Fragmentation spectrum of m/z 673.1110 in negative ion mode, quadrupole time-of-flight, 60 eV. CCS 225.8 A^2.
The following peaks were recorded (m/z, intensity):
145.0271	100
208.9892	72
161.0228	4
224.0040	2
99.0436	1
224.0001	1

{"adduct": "[2M-H]-", "formula": "C13H14F3NO4S", "smiles": "O=S(=O)(c1ccccc1C(F)(F)F)N1CCCC1(C)C(=O)O"}
